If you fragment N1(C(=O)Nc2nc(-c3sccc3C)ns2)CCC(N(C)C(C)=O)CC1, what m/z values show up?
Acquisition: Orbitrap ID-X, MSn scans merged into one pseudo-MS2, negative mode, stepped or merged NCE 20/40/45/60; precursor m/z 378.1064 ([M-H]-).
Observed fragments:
- HIGH: 223.1199 181.1095 72.0454 [C3H6NO-]
- MID: 150.0672 [C7H8N3O-] 378.1064 [C16H20N5O2S2-] 41.9984 [CNO-] 96.0204
- LOW: 41.0144 [CHN2-] 68.0016 [C2N2O-] 109.0118 40.0065 [CN2-] 56.9803
